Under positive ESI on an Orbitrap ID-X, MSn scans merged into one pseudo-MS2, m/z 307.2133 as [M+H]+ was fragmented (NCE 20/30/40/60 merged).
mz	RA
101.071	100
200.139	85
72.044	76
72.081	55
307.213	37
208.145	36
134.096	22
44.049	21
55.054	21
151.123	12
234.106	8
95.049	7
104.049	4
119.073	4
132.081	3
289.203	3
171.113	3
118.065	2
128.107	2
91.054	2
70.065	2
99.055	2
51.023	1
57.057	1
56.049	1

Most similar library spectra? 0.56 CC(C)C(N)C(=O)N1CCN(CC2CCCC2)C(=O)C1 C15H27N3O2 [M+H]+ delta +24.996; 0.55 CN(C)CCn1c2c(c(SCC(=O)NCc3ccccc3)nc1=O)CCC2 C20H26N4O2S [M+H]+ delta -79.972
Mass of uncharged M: 306.2056
Which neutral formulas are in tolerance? C16H26N4O2 (+1.5 ppm), C16H34OS2 (+3.0 ppm), C14H31N2O3P (-3.9 ppm), C11H27ClN8 (+4.3 ppm), C15H31ClN2O2 (-4.5 ppm); 7 CHNOPSFCl formulas within 5 ppm
Chemical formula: C16H26N4O2
For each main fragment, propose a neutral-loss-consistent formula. 200.139 C9H18N3O2+; 101.071 C4H9N2O+; 72.044 C3H6NO+
Propose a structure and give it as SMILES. CC(C)C(N)C(=O)NCC(=O)NCCN(C)c1ccccc1
